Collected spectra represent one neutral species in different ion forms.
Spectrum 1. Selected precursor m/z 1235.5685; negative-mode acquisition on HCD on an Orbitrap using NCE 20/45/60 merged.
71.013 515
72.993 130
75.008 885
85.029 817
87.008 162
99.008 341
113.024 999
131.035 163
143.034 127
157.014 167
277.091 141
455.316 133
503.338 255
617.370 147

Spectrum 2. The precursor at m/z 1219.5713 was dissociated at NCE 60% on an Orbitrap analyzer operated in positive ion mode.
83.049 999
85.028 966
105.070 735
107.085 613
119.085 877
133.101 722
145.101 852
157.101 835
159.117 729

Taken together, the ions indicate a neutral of 1236.5758 from 1235.5685 as [M-H]-; 1236.5746 from 1219.5713 as [M+H-H2O]+.
FORMULA	C58H92O28
FRAGMENTS	from the [M-H]- precursor, 113.024 C5H5O3-, 99.008 C4H3O3-, 85.029 C4H5O2-, 75.008 C2H3O3-, 71.013 C3H3O2-
SMILES	CC1OC(OC2C(O)COC(OC3C(C)OC(OC4C(OC(=O)C56CCC(C)(C)CC5C5=CCC7C8(C)CC(O)C(OC9OC(C(=O)O)C(O)C(O)C9O)C(C)(CO)C8C(O)CC7(C)C5(C)CC6)OCC(O)C4O)C(O)C3O)C2O)C(O)C(O)C1O
NAME	Butyroside C
